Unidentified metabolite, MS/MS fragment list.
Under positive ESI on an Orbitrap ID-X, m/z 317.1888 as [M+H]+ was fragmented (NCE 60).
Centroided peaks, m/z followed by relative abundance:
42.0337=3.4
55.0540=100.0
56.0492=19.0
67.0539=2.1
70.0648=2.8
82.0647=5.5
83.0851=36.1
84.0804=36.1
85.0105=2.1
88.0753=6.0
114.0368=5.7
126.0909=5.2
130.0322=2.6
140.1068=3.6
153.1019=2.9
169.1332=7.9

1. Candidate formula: C15H28N2O3S
2. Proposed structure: O=S(=O)(C1CCCCC1)N1CCC(N2CCOCC2)CC1
